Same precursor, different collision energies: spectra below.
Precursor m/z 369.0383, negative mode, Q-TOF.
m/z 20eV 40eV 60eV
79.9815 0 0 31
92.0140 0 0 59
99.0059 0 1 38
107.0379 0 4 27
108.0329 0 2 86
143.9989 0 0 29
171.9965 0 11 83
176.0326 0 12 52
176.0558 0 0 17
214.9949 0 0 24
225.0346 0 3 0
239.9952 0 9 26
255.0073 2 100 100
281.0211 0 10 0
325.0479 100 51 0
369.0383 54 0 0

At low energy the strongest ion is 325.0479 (C11H12F3N2O4S-), but at high energy 255.0073 (C9H7N2O5S-) outgrows it.
ADDUCT	[M-H]-
FORMULA	C12H13F3N2O6S
SMILES	O=C(O)C1CN(S(=O)(=O)c2ccc(OCC(F)(F)F)nc2)CCO1
